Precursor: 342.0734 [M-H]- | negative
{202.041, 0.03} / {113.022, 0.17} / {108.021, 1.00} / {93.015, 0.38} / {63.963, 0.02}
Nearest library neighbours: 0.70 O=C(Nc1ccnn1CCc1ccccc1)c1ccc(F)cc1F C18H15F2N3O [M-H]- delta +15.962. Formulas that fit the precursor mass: C12H9F4N7O (+0.6 ppm), C14H15F2N3O3S (+1.3 ppm), C10H14FN9S2 (+2.7 ppm), C18H18NO2PS (+3.2 ppm); 92 CHNOPSFCl formulas within 10 ppm. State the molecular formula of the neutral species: C14H15F2N3O3S. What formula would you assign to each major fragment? 113.022 C6H3F2-; 108.021 C4H2N3O-; 93.015 C6H2F-. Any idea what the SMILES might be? CCS(=O)(=O)CCn1ccc(NC(=O)c2cc(F)ccc2F)n1. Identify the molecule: N-{1-[2-(ethanesulfonyl)ethyl]-1H-pyrazol-3-yl}-2,5-difluorobenzamide. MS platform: Bruker timsTOF Pro 2. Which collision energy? 60 eV. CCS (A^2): 176.9.
